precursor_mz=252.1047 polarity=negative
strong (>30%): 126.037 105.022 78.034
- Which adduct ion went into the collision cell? [M-H]-
- Identify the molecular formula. C13H16FNO3
- Fragment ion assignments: 126.037 C6H5FNO-, 105.022 C6H3NO-, 78.034 C5H4N-
- double_bond_equivalents: 6
- Any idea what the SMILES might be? O=C(CC1CCOCC1)Nc1c(O)cccc1F
- Instrument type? Bruker timsTOF Pro 2
- Which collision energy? 60 eV
- CCS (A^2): 157.2
